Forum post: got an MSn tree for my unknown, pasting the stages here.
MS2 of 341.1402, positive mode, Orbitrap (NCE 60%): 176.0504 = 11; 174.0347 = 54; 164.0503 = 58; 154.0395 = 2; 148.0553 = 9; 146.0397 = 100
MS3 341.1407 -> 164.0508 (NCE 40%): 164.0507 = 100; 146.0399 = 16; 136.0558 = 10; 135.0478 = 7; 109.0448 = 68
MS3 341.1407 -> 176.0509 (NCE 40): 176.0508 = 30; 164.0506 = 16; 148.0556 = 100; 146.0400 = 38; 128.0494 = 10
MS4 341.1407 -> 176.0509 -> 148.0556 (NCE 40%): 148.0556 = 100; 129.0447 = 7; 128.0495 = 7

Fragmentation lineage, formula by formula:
C18H18FN4O2+ -(C8H11N3O)-> C10H7FNO+ -(CO)-> C9H7FN+
Q: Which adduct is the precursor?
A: [M+H]+
Q: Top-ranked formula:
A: C18H17FN4O2
Q: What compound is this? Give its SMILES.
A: c1c(C(=O)N2CCCCC2c2noc(C)n2)cnc2ccc(F)cc12
